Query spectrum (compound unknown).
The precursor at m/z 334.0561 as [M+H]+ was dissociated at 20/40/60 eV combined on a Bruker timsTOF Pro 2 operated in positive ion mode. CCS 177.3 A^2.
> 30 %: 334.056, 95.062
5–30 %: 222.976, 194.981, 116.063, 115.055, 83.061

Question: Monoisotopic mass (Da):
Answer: 333.0477
Question: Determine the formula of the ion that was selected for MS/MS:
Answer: C15H17BrN3O+
Question: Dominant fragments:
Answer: 222.976 C10H8BrO+, 194.981 C9H8Br+, 116.063 C9H8+, 95.062 C5H7N2+, 83.061 C4H7N2+
Question: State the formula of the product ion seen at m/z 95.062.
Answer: C5H7N2+
Question: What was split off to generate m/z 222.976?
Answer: C5H9N3
Question: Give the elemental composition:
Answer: C15H16BrN3O
Question: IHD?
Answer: 9
Question: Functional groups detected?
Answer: amide; benzene ring; pyrazole; aryl bromide
Question: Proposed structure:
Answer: Cn1nccc1CNC(=O)C1(c2ccc(Br)cc2)CC1
